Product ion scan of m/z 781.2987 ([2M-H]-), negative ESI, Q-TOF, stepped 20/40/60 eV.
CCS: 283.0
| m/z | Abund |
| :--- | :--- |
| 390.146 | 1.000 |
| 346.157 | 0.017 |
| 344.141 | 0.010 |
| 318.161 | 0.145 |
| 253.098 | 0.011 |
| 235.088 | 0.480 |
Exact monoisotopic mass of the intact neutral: 391.1532. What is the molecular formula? C22H21N3O4. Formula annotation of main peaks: 390.146 C22H20N3O4-, 318.161 C20H20N3O-, 235.088 C15H11N2O-. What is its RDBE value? 14. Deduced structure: Cc1ccc(-c2nnc(-c3ccc(C(=O)N4CCCCC4C(=O)O)cc3)o2)cc1.
